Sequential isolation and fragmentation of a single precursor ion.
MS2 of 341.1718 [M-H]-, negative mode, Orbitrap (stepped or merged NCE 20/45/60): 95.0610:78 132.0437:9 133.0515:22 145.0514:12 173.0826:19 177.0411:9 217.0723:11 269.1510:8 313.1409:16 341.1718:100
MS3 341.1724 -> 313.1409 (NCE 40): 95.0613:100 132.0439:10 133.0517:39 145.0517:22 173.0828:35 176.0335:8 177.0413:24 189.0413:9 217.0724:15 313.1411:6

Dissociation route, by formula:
C17H21N6O2- -(C2H4)-> C15H17N6O2-
Question: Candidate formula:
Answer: C17H22N6O2
Question: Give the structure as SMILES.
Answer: CCn1c(NCCCn2nc(C)cc2C)nc2cc(C(=O)O)cnc21
